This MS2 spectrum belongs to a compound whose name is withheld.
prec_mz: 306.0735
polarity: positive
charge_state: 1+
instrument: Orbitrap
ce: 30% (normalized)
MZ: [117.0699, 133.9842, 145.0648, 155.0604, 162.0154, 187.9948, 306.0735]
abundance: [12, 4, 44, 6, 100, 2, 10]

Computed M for [M+H]+: 306.0735 - 1.0073 = 305.0662
Elemental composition C14H15N3OS2 (+1.9 ppm, RDBE 9), picked from 30 formulas within 5 ppm.
MS2 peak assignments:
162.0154 C4H8N3S2+, loss of C10H8O
145.0648 C10H9O+, loss of C4H7N3S2
133.9842 C2H4N3S2+, loss of C12H12O
117.0699 C9H9+, loss of C5H7N3OS2
Fragmentation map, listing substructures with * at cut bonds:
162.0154 *Nc1nnc(SCC)s1
145.0648 *C(=O)C1CC1c1ccccc1
133.9842 *Nc1nnc(S*)s1
117.0699 *C1CC1c1ccccc1
Pretty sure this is CCSc1nnc(NC(=O)C2CC2c2ccccc2)s1 - formula checks out as C14H15N3OS2.
